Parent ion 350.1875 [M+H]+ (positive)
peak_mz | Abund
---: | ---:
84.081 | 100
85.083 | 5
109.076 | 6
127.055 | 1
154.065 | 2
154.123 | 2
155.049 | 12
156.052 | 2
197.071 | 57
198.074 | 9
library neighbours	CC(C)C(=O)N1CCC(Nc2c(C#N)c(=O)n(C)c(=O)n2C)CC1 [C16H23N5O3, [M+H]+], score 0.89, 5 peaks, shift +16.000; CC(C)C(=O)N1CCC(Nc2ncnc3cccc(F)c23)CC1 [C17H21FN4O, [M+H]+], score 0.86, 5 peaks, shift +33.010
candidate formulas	C21H23N3O2 (+3.4 ppm), C13H24F5N3O2 (+3.9 ppm), C16H21F2N7 (-6.9 ppm); 37 CHNOPSFCl formulas within 10 ppm
formula	C21H23N3O2
smiles	CC(C)C(=O)N1CCCCC1c1nnc(-c2ccc3ccccc3c2)o1
instrument	Bruker timsTOF Pro 2
collision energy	40 eV
ccs	189.0
